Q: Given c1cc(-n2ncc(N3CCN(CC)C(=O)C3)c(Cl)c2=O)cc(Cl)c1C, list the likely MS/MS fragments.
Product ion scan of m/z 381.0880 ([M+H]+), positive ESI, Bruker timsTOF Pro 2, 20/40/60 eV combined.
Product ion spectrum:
72.081 4 [C4H10N+],
77.039 4 [C6H5+],
100.076 6 [C5H10NO+],
104.049 4,
113.016 4 [C6H6Cl+],
125.016 12 [C7H6Cl+],
138.103 4,
140.027 14,
212.060 3,
219.032 3 [C11H8ClN2O+],
282.021 3 [C12H10Cl2N3O+],
296.036 3 [C13H12Cl2N3O+],
317.115 6 [C16H18ClN4O+],
381.088 100 [C17H19Cl2N4O2+]
CCS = 191.3
